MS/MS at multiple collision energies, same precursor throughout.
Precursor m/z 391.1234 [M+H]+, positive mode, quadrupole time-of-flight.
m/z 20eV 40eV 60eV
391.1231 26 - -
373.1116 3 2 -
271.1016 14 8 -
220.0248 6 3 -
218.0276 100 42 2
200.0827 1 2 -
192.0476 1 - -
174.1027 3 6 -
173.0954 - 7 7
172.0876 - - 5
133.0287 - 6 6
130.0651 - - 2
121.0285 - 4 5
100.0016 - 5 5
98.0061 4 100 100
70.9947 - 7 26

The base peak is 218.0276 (C11H8NO2S+) when the collision energy is low and 98.0061 (C4H4NS+) when it is high.
For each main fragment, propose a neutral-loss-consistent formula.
271.1016 C14H15N4S+, 218.0276 C11H8NO2S+, 98.0061 C4H4NS+
Q: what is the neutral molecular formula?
C21H18N4O2S
What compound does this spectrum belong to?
N-(4-methyl-1-phenyl-1H-pyrazol-3-yl)-2-[(1,3-thiazol-4-yl)methoxy]benzamide
Assigned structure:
Cc1cn(-c2ccccc2)nc1NC(=O)c1ccccc1OCc1cscn1
